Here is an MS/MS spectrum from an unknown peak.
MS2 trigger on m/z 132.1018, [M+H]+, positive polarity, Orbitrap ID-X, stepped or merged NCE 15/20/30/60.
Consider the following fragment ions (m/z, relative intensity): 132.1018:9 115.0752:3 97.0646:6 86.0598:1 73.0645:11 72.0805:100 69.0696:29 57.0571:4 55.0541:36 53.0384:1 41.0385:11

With [M+H]+ as the ion type, we get M = 132.1018 - 1.0073 = 131.0945.
Only C6H13NO2 fits within 5 ppm (-0.8 ppm, RDBE 1).
Breaking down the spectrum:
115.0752 C6H11O2+, loss of ammonia (H3N)
97.0646 C6H9O+, loss of H5NO
73.0645 C4H9O+, loss of C2H5NO
72.0805 C4H10N+, loss of acetic acid (C2H4O2)
69.0696 C5H9+, loss of CH5NO2
57.0571 C3H7N+, loss of C3H7O2
55.0541 C4H7+, loss of C2H7NO2
41.0385 C3H5+, loss of C3H9NO2
It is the C6H13NO2 compound drawn as CC(C)C(N)CC(=O)O.
